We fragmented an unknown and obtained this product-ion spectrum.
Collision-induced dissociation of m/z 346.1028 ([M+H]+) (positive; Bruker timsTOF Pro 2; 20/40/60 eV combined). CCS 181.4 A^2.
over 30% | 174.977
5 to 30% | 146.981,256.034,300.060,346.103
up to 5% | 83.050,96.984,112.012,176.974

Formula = C16H18ClF2NO3
Smiles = CCOC(=O)CC1CCN(C(=O)c2cc(F)c(Cl)cc2F)CC1
Name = ethyl 2-[1-(4-chloro-2,5-difluorobenzoyl)piperidin-4-yl]acetate
